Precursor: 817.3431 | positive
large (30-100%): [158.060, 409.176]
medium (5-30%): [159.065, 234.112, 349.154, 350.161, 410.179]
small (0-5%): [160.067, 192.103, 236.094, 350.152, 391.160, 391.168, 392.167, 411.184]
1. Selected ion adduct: [2M+H]+
2. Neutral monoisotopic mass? 408.1685
3. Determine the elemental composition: C23H24N2O5
4. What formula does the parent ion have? C46H49N4O10+
5. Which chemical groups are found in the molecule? carboxylic acid; amide; methoxy; benzene ring; indole
6. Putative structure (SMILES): COc1cc2c(cc1OC)C(CC(=O)O)N(C(=O)c1cn(C)c3ccccc13)CC2
7. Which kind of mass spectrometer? Bruker timsTOF Pro 2
8. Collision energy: 40 eV
9. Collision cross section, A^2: 291.8
